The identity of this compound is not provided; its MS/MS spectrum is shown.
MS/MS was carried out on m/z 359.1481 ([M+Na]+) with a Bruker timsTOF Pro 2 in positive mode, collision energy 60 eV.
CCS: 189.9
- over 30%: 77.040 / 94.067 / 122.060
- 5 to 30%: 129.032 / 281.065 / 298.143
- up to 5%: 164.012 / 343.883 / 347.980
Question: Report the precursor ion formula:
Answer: C19H20N4NaO2+
Question: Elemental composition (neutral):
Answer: C19H20N4O2
Question: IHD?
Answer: 12
Question: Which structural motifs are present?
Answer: amide; benzene ring
Question: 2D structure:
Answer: Cc1ccc(C(=O)N2Cc3ccccc3CC2c2nnc(C)o2)n1C
